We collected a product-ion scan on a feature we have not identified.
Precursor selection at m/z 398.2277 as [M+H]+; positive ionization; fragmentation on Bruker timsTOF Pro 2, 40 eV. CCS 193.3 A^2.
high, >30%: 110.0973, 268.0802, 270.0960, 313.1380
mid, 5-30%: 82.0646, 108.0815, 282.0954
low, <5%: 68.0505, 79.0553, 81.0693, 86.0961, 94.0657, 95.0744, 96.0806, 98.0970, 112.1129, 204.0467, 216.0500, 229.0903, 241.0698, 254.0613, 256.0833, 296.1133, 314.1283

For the [M+H]+ case the neutral comes to 398.2277 - 1.0073 = 397.2204 Da.
Elemental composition C18H26F3N7 (+0.6 ppm, RDBE 8), picked from 56 formulas within 10 ppm.
With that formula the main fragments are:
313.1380 C13H16F3N6+, loss of piperidine (C5H11N)
296.1133 C13H13F3N5+, loss of C5H14N2
282.0954 C12H11F3N5+, loss of C6H16N2
270.0960 C11H11F3N5+, loss of C7H16N2
268.0802 C11H9F3N5+, loss of C7H18N2
110.0973 C7H12N+, loss of C11H15F3N6
108.0815 C7H10N+, loss of C11H17F3N6
86.0961 C5H12N+, loss of C13H15F3N6
82.0646 C5H8N+, loss of C13H19F3N6
Fragment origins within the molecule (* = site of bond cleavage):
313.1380 *C1(CNc2cc(C(F)(F)F)nc3ncnn23)CCN(C)CC1
110.0973 *CC1(*)CCN(C)CC1
108.0815 *CC1(*)CCN(C)CC1
86.0961 *N1CCCCC1
Result: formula C18H26F3N7, SMILES N1(C2(CNc3cc(C(F)(F)F)nc4ncnn34)CCN(C)CC2)CCCCC1
